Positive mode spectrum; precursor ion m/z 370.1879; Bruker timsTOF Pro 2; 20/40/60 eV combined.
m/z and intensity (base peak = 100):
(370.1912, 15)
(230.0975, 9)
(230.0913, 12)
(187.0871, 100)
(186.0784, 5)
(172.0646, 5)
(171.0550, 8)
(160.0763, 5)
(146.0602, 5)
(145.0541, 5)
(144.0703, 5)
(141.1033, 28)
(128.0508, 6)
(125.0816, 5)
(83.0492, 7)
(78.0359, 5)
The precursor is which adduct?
[M+H]+
Neutral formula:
C19H23N5O3
Proper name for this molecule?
N-{[1-(4-methoxyphenyl)-1H-pyrazol-3-yl]methyl}-8-oxo-2,7-diazaspiro[4.4]nonane-2-carboxamide
SMILES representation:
COc1ccc(-n2ccc(CNC(=O)N3CCC4(CNC(=O)C4)C3)n2)cc1
